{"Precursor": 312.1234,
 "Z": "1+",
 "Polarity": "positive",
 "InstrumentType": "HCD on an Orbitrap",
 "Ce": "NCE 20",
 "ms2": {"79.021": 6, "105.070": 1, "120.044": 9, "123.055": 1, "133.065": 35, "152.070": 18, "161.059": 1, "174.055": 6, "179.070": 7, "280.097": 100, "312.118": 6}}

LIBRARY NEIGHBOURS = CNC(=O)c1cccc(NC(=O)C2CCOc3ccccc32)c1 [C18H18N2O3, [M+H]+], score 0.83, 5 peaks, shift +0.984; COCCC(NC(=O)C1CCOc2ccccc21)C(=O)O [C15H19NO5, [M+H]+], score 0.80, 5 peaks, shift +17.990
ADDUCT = [M+H]+
FORMULA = C18H17NO4
FRAGMENTS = 280.097 C17H14NO3+; 174.055 C10H8NO2+; 152.070 C8H10NO2+; 133.065 C9H9O+; 120.044 C7H6NO+
CLASS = Benzenoids > Benzene and substituted derivatives
GROUPS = ester, amide, methoxy, benzene ring
SMILES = c1cccc(C(=O)OC)c1NC(=O)C1COc2ccccc2C1
